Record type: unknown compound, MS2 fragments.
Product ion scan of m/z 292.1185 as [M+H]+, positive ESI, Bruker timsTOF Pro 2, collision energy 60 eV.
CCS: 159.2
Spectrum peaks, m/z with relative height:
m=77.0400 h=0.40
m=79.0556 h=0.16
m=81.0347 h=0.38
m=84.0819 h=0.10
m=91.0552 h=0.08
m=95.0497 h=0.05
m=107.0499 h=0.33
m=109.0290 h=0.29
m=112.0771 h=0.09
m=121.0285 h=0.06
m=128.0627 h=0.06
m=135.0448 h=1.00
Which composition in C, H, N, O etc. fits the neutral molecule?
C15H17NO5
Structure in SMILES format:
CC(NC(=O)C1COc2ccccc2O1)(C(=O)O)C1CC1
